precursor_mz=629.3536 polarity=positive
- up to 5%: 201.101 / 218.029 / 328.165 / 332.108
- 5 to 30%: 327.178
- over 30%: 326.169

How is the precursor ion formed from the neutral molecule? [2M+Na]+
neutral_monoisotopic_mass: 303.1808
Assigned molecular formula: C14H21N7O
Functional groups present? pyrrolidine
Structure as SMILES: CC(C)c1noc(C23CCCC2CN(c2nnnn2C)C3)n1
Instrument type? Bruker timsTOF Pro 2
CE: 20/40/60 eV combined
